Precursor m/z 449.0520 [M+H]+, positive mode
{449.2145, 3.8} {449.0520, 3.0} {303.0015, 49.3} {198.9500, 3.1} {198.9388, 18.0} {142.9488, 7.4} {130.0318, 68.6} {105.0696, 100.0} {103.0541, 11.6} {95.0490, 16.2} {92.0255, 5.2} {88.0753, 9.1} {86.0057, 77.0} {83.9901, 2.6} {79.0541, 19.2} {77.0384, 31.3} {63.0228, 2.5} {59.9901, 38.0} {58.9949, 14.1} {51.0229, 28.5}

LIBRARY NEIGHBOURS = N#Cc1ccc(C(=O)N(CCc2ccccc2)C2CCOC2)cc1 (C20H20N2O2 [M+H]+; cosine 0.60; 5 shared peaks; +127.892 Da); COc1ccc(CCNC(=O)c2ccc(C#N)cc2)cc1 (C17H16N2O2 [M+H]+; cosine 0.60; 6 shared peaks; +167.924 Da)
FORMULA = C20H21BrN2O3S
FRAGMENTS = 130.0318 C5H8NOS+, 105.0696 C8H9+, 86.0057 C3H4NS+
DIAGNOSTIC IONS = 77.0384 = phenyl
SMILES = C(=S)(NC(=O)c1ccc(OCCc2ccccc2)c(Br)c1)N1CCOCC1
INSTRUMENT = Orbitrap ID-X, MSn scans merged into one pseudo-MS2
COLLISION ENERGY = stepped or merged NCE 20/30/40/60
